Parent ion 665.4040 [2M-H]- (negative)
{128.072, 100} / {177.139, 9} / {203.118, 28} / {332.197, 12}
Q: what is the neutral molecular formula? C18H27N3O3
What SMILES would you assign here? O=C(O)C1(C)CCN(C(=O)Cc2c(C)nc(C(C)CC)nc2C)C1
Instrument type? Bruker timsTOF Pro 2
Which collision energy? 60 eV
CCS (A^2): 271.1
